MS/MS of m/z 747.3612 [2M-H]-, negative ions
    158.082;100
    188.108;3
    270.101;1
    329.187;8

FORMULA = C20H26N2O5
FRAGMENTS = 329.187 C19H25N2O3-; 158.082 C7H12NO3-
SMILES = Cc1ccc(N2CCC(C(=O)N(CC(=O)O)C3CCOCC3)C2=O)cc1C
INSTRUMENT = Bruker timsTOF Pro 2
COLLISION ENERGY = 60 eV
CCS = 277.9
